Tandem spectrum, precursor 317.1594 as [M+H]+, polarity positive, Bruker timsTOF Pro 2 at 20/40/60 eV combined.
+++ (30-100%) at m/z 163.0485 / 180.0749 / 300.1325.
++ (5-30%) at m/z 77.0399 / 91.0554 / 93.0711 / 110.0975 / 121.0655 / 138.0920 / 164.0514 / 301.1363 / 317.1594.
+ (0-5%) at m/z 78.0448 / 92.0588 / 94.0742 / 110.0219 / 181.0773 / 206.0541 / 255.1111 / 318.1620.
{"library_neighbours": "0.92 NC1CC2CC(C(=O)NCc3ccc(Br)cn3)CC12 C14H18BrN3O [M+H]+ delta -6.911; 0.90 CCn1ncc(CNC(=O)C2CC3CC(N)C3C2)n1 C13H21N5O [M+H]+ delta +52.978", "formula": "C14H19F3N4O", "fragments": "300.1325 C14H17F3N3O+; 180.0749 C6H9F3N3+; 163.0485 C6H6F3N2+", "rdbe": "6", "smiles": "Cn1nc(CNC(=O)C2CC3CC(N)C3C2)cc1C(F)(F)F"}
